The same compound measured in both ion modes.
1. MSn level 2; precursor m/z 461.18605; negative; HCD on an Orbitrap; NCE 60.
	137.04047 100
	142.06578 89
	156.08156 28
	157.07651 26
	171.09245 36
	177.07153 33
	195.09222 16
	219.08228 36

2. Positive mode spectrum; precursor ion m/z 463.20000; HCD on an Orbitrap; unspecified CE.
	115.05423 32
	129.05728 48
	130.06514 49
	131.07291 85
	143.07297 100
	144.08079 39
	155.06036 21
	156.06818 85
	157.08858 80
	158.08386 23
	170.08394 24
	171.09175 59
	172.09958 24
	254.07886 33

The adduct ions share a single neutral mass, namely 462.1933 from 461.18605 as [M-H]-; 462.1927 from 463.20000 as [M+H]+.
{"formula": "C25H26F4N2O2", "fragments": "from the [M+H]+ precursor, 171.09175 C11H11N2+, 156.06818 C10H8N2+, 143.07297 C10H9N+, 130.06514 C9H8N+, 129.05728 C9H7N+", "smiles": "FC(F)(F)C(O)(CNc1cccc2nc(C)ccc12)CC(C)(C)c1cc(F)cc2c1OCC2", "name": "Mapracorat"}
